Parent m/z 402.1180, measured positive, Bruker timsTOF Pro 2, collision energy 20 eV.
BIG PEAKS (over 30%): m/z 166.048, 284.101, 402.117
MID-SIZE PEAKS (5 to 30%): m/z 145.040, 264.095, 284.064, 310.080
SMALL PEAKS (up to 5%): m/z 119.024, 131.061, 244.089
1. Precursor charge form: [M+H]+
2. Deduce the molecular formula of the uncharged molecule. C19H14F3N5O2
3. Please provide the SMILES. N#Cc1ccc(C(=O)N2CCC(c3nc(-c4ccccc4)no3)(C(F)(F)F)C2)[nH]1
